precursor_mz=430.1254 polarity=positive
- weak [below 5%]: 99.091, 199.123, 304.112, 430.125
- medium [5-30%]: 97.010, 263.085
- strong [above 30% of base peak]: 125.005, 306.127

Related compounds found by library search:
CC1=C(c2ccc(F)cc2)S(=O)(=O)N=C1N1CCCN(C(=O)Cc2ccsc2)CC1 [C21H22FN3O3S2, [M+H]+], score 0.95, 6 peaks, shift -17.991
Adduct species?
[M+H]+
Candidate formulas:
C21H23N3O3S2 (+0.1 ppm), C17H20FN3O9 (-0.5 ppm), C13H20Cl2F3N9 (+2.4 ppm); 110 CHNOPSFCl formulas within 5 ppm
What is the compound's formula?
C21H23N3O3S2
Give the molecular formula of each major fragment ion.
306.127 C15H20N3O2S+; 263.085 C13H15N2O2S+; 125.005 C6H5OS+; 99.091 C5H11N2+; 97.010 C5H5S+
Hydrogen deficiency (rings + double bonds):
12
Putative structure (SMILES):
C1CCN(C2=NS(=O)(=O)C(c3ccccc3)=C2C)CCN1C(=O)Cc1cccs1
What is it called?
1-[4-(4-METHYL-1,1-DIOXIDO-5-PHENYL-3-ISOTHIAZOLYL)-1,4-DIAZEPAN-1-YL]-2-(2-THIENYL)ETHANONE
MS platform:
Orbitrap ID-X
Which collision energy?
30% (normalized)
